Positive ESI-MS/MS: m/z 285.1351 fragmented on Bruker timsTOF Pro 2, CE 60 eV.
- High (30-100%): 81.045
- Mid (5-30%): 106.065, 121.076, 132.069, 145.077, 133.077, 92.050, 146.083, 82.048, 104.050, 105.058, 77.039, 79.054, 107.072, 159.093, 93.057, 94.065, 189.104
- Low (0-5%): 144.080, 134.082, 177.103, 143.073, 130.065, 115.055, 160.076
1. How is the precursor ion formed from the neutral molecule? [M+H]+
2. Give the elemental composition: C15H16N4O2
3. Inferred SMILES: O=C(Cn1cccn1)Nc1cccc(N2CCCC2=O)c1
